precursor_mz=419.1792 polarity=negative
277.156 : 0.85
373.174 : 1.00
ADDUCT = [M+HCOO]-
FORMULA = C18H25F3N2O3
SMILES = CC(Oc1ncccc1C(=O)NCC1(CCO)CCCCC1)C(F)(F)F
INSTRUMENT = Bruker timsTOF Pro 2
COLLISION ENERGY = stepped 20/40/60 eV
CCS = 191.1
